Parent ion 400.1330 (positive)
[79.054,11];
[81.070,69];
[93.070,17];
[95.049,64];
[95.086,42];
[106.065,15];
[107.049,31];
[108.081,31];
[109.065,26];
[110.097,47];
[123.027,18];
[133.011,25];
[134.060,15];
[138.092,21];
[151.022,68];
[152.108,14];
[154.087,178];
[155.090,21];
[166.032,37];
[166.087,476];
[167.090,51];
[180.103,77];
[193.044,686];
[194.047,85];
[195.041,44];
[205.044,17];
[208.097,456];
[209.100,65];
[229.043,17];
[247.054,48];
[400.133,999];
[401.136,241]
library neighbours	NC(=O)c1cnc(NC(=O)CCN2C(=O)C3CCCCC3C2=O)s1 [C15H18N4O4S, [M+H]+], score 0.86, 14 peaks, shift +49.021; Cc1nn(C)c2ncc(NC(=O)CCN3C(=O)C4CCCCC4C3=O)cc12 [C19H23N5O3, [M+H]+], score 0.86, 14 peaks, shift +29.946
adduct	[M+H]+
candidate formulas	C20H21N3O4S (+1.1 ppm), C22H23Cl2N3 (-3.0 ppm), C17H22ClF4NO3 (+8.2 ppm), C10H22F4N5O5P (-9.4 ppm); 147 CHNOPSFCl formulas within 10 ppm
formula	C20H21N3O4S
smiles	O=C(CCN1C(=O)C2CCCCC2C1=O)Nc1nc(-c2ccc(O)cc2)cs1
instrument	Bruker timsTOF Pro 2
collision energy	stepped 20/40/60 eV
ccs	198.9
